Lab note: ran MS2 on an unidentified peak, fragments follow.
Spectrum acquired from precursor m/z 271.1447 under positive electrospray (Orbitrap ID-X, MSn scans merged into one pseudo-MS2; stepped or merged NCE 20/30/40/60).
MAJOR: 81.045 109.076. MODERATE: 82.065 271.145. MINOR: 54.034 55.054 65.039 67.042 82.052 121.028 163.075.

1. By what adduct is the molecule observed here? [M+H]+
2. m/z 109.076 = C6H9N2+
3. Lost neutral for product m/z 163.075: C6H8N2
4. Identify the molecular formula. C16H18N2O2
5. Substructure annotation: ketone; benzene ring; imidazole
6. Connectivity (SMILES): O=C(c1ccc(OCCCc2cnc[nH]2)cc1)C1CC1
7. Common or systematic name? ciproxifan
